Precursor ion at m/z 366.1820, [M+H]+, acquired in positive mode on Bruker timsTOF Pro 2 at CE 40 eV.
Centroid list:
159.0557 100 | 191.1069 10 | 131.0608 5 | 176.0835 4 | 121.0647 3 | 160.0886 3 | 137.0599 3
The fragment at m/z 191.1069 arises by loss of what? C9H9N3O
What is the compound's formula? C21H23N3O3
Q: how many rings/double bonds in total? 12
Structure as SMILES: COc1ccc(C2CCCN2C(=O)c2cn3ccc(C)cc3n2)c(OC)c1
